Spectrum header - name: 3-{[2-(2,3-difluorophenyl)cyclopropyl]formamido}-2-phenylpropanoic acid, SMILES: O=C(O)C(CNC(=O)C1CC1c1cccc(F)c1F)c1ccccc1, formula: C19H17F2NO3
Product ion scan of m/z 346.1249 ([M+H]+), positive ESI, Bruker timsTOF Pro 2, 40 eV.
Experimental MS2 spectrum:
major (30-100%) | 181.0467 [C10H7F2O+] 163.0362 [C10H5F2+] 153.0518 [C9H7F2+]
moderate (5-30%) | 191.0419 161.0404 151.0351 [C9H5F2+] 133.0458 127.0369 [C7H5F2+] 120.0818 103.0552
minor (0-5%) | 148.0763 143.0286 [C10H4F+]
Ion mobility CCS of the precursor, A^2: 257.3
